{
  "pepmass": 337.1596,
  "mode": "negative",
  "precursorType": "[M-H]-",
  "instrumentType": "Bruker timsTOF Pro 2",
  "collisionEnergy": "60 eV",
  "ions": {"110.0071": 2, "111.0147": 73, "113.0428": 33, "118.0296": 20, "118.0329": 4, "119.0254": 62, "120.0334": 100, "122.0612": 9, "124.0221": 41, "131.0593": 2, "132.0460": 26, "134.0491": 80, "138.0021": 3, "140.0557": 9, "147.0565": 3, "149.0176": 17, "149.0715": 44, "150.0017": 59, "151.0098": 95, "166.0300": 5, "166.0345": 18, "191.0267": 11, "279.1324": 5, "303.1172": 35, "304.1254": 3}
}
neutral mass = 338.1664
formula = C17H26N2O3S
smiles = CCc1sc(NC(=O)CCCC2CCOCC2)c(C(N)=O)c1C
